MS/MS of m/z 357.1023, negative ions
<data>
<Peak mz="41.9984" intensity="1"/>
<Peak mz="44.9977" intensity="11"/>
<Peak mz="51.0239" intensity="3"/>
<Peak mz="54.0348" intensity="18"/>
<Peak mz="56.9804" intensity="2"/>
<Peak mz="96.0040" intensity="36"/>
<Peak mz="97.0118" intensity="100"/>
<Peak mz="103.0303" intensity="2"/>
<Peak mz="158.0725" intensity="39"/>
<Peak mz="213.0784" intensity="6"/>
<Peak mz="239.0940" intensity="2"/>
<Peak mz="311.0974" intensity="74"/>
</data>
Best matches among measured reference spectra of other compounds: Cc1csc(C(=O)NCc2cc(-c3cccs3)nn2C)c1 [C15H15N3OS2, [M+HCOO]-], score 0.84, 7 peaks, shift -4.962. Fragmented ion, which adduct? [M+HCOO]-. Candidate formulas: C16H16N4OS (-1.2 ppm), C8H18ClFN8S (-2.2 ppm), C12H19ClF2N2O3 (-3.6 ppm); 25 CHNOPSFCl formulas within 5 ppm. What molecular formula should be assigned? C16H16N4OS. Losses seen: CH2O2 (formic acid from the adduct) to 311.0974. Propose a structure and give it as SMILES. Cn1nc(-c2ccncc2)cc1CNC(=O)Cc1cccs1. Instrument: Orbitrap ID-X, MSn scans merged into one pseudo-MS2. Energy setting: merged NCE 15/20/40/60.
